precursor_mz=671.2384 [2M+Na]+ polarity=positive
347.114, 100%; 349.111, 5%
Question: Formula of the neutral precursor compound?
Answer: C16H21ClN2O3
Question: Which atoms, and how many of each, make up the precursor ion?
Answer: C32H42Cl2N4NaO6+
Question: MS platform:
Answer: Bruker timsTOF Pro 2
Question: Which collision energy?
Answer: 20/40/60 eV combined
Question: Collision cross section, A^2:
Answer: 265.1
